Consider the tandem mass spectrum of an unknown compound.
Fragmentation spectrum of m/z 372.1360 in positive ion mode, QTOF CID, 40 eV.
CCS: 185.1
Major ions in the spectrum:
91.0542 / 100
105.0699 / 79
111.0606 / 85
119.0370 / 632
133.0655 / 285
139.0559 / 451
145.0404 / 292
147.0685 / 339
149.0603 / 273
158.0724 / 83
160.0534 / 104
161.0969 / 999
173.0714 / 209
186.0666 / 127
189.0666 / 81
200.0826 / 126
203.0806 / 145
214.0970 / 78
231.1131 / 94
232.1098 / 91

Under [M+H]+, neutral M equals 372.1360 - 1.0073 = 371.1287 Da.
Candidates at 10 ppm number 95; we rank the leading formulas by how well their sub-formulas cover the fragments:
C12H18FN9O2S -0.3 ppm, 100%
C16H19F2N3O5 -1.5 ppm, 100%
C19H18FN3O4 +1.6 ppm, 100%
C15H17N9OS +2.8 ppm, 100%
Coverage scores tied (C19H18FN3O4, C16H19F2N3O5); formula set to C19H18FN3O4 (+1.6 ppm, RDBE 12).
Fragment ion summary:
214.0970 C12H12N3O+, loss of C7H7FO3
186.0666 C10H8N3O+, loss of C9H11FO3
173.0714 C10H9N2O+, loss of C9H10FNO3
139.0559 C8H8FO+, loss of C11H11N3O3
111.0606 C7H8F+, loss of C12H11N3O4
105.0699 C8H9+, loss of C11H10FN3O4
91.0542 C7H7+, loss of C12H12FN3O4
Pieces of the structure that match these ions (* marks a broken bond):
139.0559 *C(C)Oc1ccccc1F
Formula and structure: C19H18FN3O4; CCOc1ccc(-c2nonc2NC(=O)C(C)Oc2ccccc2F)cc1
